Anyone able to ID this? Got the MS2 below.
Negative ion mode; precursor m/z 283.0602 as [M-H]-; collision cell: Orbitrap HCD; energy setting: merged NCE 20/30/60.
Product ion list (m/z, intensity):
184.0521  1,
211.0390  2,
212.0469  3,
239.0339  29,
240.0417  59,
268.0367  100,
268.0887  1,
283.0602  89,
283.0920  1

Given [M-H]-, one obtains M = 283.0602 + 1.0073 = 284.0675 Da.
Against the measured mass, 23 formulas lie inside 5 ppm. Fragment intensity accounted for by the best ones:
C14H14F2O2S -2.7 ppm, 99%
C16H12O5 -3.5 ppm, 99%
C7H14FN4O5P -3.9 ppm, 99%
Parsimony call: C16H12O5 (-3.5 ppm, RDBE 11) beats C14H14F2O2S, which covers the fragments equally but needs more heteroatom kinds.
What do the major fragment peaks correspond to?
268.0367 C15H8O5-, loss of a methyl radical (CH3)
240.0417 C14H8O4-, loss of C2H3O
239.0339 C14H7O4-, loss of C2H4O
212.0469 C13H8O3-, loss of C3H3O2
Annotated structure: Obtusifolin (C16H12O5), COc1c(O)c(C)cc2c1C(=O)c1c(O)cccc1C2=O
What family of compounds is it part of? Benzenoids > Anthracenes
Natural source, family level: Fabaceae
